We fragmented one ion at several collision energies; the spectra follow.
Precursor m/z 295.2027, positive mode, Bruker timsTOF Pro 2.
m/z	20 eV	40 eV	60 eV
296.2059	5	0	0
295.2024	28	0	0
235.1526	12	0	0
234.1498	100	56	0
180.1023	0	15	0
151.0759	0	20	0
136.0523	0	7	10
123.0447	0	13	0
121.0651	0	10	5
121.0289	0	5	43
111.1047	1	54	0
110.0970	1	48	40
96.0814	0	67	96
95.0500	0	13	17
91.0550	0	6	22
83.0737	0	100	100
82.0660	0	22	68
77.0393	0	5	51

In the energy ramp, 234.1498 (C14H20NO2+) starts as the base peak and 83.0737 (C5H9N+) ends as it.
Adduct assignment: [M+H]+. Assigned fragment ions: 234.1498 C14H20NO2+, 180.1023 C10H14NO2+, 151.0759 C9H11O2+, 123.0447 C7H7O2+, 121.0651 C8H9O+, 121.0289 C7H5O2+, 111.1047 C7H13N+, 110.0970 C7H12N+. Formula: C16H26N2O3. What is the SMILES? COc1ccccc1OCCN1CCCC(NCCO)C1.
